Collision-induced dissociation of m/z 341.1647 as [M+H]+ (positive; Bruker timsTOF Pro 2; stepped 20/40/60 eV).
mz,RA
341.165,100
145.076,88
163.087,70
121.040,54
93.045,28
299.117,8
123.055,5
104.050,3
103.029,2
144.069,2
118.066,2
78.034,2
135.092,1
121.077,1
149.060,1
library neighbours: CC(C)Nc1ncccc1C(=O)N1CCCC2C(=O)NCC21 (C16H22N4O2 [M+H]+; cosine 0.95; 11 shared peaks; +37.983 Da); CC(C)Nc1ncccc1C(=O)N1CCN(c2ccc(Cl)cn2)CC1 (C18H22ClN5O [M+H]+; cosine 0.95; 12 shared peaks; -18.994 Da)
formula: C15H24N4O3S
rdbe: 6
smiles: CC(C)Nc1ncccc1C(=O)N1CCN(S(C)(=O)=O)C(C)C1
name: 3-[(3S)-4-methanesulfonyl-3-methylpiperazine-1-carbonyl]-N-(propan-2-yl)pyridin-2-amine
